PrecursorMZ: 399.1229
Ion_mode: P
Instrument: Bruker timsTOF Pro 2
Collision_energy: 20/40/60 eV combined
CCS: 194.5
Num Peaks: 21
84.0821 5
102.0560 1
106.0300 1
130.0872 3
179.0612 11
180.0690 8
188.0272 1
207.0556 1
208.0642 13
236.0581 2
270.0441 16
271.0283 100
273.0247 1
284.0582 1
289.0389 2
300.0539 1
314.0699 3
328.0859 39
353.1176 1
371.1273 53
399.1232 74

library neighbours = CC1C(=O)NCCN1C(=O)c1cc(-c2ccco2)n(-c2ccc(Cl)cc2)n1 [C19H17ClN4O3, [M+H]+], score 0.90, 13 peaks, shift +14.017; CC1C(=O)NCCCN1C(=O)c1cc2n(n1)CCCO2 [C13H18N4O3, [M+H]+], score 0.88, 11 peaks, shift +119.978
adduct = [M+H]+
formula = C20H19ClN4O3
neutral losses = CO (carbon monoxide) to 371.1273
smiles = C(=O)(c1cc(-c2ccco2)n(-c2ccc(Cl)cc2)n1)N1CCCNC(=O)C1C
